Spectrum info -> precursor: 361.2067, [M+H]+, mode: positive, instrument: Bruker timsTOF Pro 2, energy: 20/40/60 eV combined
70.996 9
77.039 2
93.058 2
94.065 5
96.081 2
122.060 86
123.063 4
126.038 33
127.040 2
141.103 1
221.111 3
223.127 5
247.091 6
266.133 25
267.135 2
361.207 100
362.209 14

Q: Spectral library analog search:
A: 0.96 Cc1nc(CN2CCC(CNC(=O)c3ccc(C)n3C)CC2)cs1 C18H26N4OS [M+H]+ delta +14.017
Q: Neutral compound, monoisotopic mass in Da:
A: 360.1984
Q: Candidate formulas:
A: C20H34Cl2O (+2.1 ppm), C19H28N4OS (+2.9 ppm), C16H26F2N4O3 (+5.9 ppm), C23H30ClF (-7.2 ppm); 42 CHNOPSFCl formulas within 10 ppm
Q: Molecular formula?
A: C19H28N4OS
Q: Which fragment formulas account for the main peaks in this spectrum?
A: 266.133 C13H20N3OS+; 247.091 C13H15N2OS+; 223.127 C12H19N2S+; 221.111 C12H17N2S+; 126.038 C6H8NS+; 122.060 C7H8NO+; 94.065 C6H8N+
Q: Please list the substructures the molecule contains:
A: amide, tertiary amine, piperidine, thiazole
Q: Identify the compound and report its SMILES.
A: CCc1nc(CN2CCC(CNC(=O)c3c(C)ccn3C)CC2)cs1
Q: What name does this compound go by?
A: N-({1-[(2-ethyl-1,3-thiazol-4-yl)methyl]piperidin-4-yl}methyl)-1,3-dimethyl-1H-pyrrole-2-carboxamide
